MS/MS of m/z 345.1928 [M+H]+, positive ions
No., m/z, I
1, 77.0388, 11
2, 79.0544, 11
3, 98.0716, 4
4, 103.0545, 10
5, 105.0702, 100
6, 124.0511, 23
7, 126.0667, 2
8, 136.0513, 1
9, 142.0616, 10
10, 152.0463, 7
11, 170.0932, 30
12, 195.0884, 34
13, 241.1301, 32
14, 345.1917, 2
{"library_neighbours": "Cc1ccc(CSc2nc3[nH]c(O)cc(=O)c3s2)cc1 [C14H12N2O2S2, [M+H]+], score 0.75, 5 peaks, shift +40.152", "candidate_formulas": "C18H24N4O3 (+2.0 ppm), C13H25ClN8O (+4.5 ppm), C18H27ClF2N2 (+7.1 ppm), C14H20N10O (+9.8 ppm); 43 CHNOPSFCl formulas within 10 ppm", "formula": "C18H24N4O3", "fragments": "241.1301 C10H17N4O3+, 195.0884 C8H11N4O2+, 105.0702 C8H9+", "groups": "ester; amide; tertiary amine; benzene ring; pyrazole", "smiles": "CCOC(=O)c1cnn(C)c1NC(=O)CN(C)C(C)c1ccccc1", "name": "ethyl 1-methyl-5-{2-[methyl(1-phenylethyl)amino]acetamido}-1H-pyrazole-4-carboxylate", "instrument": "Bruker timsTOF Pro 2", "collision_energy": "20/40/60 eV combined", "ccs": "182.5"}
